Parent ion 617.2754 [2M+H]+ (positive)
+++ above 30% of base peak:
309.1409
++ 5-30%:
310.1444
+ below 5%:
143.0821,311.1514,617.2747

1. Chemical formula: C16H18F2N2O2
2. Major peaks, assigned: 309.1409 C16H19F2N2O2+
3. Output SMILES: O=C(NC1CCCc2c(F)cc(F)cc21)C1CCCC(=O)N1
4. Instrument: Bruker timsTOF Pro 2
5. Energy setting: 20 eV
6. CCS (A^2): 228.0
